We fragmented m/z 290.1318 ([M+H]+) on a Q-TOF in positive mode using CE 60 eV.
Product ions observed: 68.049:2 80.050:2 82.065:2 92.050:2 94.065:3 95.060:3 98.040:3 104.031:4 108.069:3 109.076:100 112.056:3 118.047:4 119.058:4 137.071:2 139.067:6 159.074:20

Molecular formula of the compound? C12H17F2N3O3. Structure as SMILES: Cc1nn(C(F)F)c(C)c1CC(=O)NC(C)(C)C(=O)O. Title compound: 2-{2-[1-(difluoromethyl)-3,5-dimethyl-1H-pyrazol-4-yl]acetamido}-2-methylpropanoic acid.
